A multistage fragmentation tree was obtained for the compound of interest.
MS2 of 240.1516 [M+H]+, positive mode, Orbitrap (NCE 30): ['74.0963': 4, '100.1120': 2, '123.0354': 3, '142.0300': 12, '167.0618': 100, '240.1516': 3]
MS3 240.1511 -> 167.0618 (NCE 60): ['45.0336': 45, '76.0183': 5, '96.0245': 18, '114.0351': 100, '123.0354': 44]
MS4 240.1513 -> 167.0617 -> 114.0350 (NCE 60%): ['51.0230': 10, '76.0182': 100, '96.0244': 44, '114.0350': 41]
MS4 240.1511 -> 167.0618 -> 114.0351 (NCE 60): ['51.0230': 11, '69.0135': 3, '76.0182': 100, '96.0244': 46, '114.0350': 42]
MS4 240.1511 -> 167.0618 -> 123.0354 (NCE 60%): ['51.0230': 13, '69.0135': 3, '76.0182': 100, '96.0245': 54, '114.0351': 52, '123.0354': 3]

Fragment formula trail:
C12H19FN3O+ -(C4H11N)-> C8H8FN2O+ -(C3H3N)-> C5H5FNO+
C12H19FN3O+ -(C4H11N)-> C8H8FN2O+ -(C3H3N)-> C5H5FNO+
C12H19FN3O+ -(C4H11N)-> C8H8FN2O+ -(C2H4O)-> C6H4FN2+
Question: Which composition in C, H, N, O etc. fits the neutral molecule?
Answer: C12H18FN3O
Question: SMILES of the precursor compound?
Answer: CCN(CC)CCNC(=O)c1ccc(F)cn1
Question: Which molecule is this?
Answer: Melanin probe-1
